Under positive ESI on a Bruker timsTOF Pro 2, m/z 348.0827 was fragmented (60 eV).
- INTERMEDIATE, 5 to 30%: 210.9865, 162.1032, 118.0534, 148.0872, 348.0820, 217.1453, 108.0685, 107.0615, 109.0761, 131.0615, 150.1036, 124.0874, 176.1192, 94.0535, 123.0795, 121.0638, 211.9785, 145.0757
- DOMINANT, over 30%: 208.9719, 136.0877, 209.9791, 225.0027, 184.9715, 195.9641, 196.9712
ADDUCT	[M+H]+
FORMULA	C15H18BrN5
SMILES	CCc1cc(N2CCCC(c3ncc(Br)cn3)C2)ncn1
NAME	4-[3-(5-bromopyrimidin-2-yl)piperidin-1-yl]-6-ethylpyrimidine
